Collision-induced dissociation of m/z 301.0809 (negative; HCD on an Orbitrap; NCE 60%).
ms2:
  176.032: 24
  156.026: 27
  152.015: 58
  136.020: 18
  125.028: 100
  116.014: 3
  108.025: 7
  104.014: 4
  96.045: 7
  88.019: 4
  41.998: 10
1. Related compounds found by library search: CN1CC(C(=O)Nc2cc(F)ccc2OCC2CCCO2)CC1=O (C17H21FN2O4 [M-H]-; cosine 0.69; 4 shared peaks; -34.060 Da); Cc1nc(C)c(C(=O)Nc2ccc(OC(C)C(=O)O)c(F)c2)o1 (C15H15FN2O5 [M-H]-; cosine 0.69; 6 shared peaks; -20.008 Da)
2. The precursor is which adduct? [M-H]-
3. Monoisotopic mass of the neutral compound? 302.0878
4. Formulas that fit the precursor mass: C8H19FN4O3S2 (-0.3 ppm), C14H17F2O3P (-0.5 ppm), C13H13F3N2O3 (+1.2 ppm); 30 CHNOPSFCl formulas within 5 ppm
5. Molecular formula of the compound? C13H13F3N2O3
6. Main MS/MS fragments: 156.026 C7H4F2NO-; 108.025 C6H3FN-; 96.045 C5H6NO-; 88.019 C6H2N-; 41.998 CNO-
7. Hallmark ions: 41.998 = cyanate
8. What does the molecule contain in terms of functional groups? amide; lactam; benzene ring; aryl fluoride
9. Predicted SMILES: O=C1CCCC(C(=O)Nc2ccc(OC(F)F)c(F)c2)N1
